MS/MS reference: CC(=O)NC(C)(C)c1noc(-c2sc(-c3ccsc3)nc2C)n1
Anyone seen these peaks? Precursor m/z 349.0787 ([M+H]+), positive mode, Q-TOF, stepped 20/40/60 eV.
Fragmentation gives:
250.011	999	C10H8N3OS2+
207.006	203
207.991	176
349.080	162	C15H17N4O2S2+
126.968	144
179.994	133	C8H6NS2+
110.007	87
290.042	69	C13H12N3OS2+
